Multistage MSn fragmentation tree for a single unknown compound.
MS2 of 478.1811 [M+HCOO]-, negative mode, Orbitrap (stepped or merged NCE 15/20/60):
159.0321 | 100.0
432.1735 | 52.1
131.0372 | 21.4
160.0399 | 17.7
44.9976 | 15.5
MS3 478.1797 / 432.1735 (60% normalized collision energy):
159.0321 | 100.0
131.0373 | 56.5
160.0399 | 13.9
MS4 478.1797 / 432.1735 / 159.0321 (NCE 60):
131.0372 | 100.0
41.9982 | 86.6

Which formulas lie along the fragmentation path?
C26H28N3O4S-, minus CH2O2 gives C25H26N3O2S-, minus C16H21N2S gives C9H5NO2-
1. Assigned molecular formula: C25H27N3O2S
2. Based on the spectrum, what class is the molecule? Organoheterocyclic compounds > Diazinanes > Piperazines
3. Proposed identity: Brexpiprazole
4. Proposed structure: O=c1ccc2ccc(OCCCCN3CCN(c4cccc5sccc45)CC3)cc2[nH]1
